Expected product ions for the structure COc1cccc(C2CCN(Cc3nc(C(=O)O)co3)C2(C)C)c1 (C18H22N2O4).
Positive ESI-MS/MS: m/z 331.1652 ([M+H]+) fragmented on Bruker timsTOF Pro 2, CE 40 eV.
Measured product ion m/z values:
(70.0656, 0.08) = C4H8N+ | (96.0084, 0.06) = C4H2NO2+ | (121.0657, 0.34) = C8H9O+ | (132.0582, 0.06) = C9H8O+ | (133.0660, 0.07) = C9H9O+ | (135.0815, 0.13) = C9H11O+ | (137.0354, 0.31) = C6H5N2O2+ | (147.0814, 0.51) = C10H11O+ | (149.0972, 0.60) = C10H13O+ | (155.0460, 0.07) = C6H7N2O3+ | (159.0810, 0.11) = C11H11O+ | (160.0866, 0.15) | (161.0964, 0.09) = C11H13O+ | (162.0922, 0.46) = C10H12NO+ | (173.0962, 0.06) = C12H13O+ | (174.1051, 0.12) = C12H14O+ | (175.1118, 0.22) = C12H15O+ | (176.1094, 0.10) = C11H14NO+ | (189.1286, 0.78) = C13H17O+ | (218.1551, 1.00) = C14H20NO+
CCS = 183.2
